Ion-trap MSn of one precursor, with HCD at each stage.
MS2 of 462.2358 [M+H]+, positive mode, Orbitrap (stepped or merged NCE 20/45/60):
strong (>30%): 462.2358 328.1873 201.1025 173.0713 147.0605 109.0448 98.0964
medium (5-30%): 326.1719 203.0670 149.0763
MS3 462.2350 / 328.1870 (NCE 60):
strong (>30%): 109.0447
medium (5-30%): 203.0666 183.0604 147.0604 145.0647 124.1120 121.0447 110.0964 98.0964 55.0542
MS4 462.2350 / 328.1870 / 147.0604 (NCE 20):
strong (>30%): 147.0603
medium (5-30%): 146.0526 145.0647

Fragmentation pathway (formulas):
C28H30F2N3O+, minus C7H6N2O gives C21H24F2N+, minus C11H16FN gives C10H8F+
Question: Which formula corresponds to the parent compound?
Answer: C28H29F2N3O
Question: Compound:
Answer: pimozide
Question: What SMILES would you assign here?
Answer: O=c1[nH]c2ccccc2n1C1CCN(CCCC(c2ccc(F)cc2)c2ccc(F)cc2)CC1
